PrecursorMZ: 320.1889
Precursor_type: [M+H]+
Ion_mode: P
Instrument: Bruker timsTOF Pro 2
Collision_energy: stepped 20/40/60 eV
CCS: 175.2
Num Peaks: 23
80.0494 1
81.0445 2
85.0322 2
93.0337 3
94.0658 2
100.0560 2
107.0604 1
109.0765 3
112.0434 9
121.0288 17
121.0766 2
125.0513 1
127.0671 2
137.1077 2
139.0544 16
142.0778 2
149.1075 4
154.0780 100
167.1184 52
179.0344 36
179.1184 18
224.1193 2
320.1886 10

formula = C16H22FN5O
rdbe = 8
name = rac-6-ethyl-N-{[(2R,3S)-2-(1-ethyl-1H-pyrazol-4-yl)oxolan-3-yl]methyl}-5-fluoropyrimidin-4-amine
smiles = CCc1ncnc(NCC2CCOC2c2cnn(CC)c2)c1F
